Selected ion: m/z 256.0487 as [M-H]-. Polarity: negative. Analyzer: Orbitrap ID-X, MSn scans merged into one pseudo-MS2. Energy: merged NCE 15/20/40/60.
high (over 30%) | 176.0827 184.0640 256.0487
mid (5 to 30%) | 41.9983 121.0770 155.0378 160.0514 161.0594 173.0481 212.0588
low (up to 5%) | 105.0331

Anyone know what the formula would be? C10H12ClN3O3. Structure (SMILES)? CC(C)c1ncc(Cl)c(C(=O)NCC(=O)O)n1.
